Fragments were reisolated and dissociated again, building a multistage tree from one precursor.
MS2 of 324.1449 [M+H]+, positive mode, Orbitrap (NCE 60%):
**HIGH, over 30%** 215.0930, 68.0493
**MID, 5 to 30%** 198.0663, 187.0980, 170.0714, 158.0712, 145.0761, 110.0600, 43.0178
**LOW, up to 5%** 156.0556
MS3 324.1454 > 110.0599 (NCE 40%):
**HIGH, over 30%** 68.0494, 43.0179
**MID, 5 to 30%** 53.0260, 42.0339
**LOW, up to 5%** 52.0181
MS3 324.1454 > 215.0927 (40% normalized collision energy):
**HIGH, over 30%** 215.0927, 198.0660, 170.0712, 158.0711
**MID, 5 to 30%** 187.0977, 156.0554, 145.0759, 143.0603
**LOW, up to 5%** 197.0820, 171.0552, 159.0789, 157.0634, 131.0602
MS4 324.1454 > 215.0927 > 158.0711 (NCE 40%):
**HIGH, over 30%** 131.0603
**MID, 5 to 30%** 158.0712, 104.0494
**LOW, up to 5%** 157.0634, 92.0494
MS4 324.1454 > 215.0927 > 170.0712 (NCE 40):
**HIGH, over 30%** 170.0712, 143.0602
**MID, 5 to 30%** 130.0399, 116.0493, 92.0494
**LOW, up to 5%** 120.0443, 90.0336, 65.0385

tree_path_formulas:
C17H18N5O2+ -(C11H10N4O)-> C6H8NO+
C17H18N5O2+ -(C6H7NO)-> C11H11N4O+ -(C2H3NO)-> C9H8N3+
C17H18N5O2+ -(C6H7NO)-> C11H11N4O+ -(CH3NO)-> C10H8N3+
FORMULA	C17H17N5O2
SMILES	Cc1noc(C)c1CN1CC(O)=C(c2nc3ccccc3[nH]2)C1=N
